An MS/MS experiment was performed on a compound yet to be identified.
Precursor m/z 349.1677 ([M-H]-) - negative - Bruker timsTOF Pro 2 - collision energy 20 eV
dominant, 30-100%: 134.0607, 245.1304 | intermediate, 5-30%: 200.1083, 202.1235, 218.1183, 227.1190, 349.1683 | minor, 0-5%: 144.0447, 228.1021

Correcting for [M-H]-, the parent compound comes out at 349.1677 + 1.0073 = 350.1750 Da.
Formula: C20H22N4O2, +2.0 ppm, RDBE 12 (one of 47 candidates at 10 ppm).
Breaking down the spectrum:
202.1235 C13H16NO-, loss of C7H5N3O
134.0607 C8H8NO-, loss of C12H13N3O
Fragment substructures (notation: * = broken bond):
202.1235 *C(CC(C)C)NC(=O)c1ccccc1C
134.0607 *NC(=O)c1ccccc1C
It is 2-methyl-N-{3-methyl-1-[3-(pyridin-4-yl)-1,2,4-oxadiazol-5-yl]butyl}benzamide, C20H22N4O2; SMILES string Cc1ccccc1C(=O)NC(CC(C)C)c1nc(-c2ccncc2)no1.
